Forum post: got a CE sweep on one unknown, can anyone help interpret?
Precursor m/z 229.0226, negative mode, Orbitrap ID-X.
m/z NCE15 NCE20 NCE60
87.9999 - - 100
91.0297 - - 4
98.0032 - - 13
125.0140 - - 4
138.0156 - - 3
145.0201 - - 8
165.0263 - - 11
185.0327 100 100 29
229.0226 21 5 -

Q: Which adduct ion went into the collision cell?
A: [M-H]-
Q: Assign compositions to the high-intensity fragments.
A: 185.0327 C8H4F3N2-; 165.0263 C8H3F2N2-; 98.0032 C7N-
Q: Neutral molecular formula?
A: C9H5F3N2O2
Q: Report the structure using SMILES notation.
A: O=C(O)c1ccc2nc(C(F)(F)F)cn2c1
Q: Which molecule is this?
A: 2-(trifluoromethyl)imidazo[1,2-a]pyridine-6-carboxylic acid
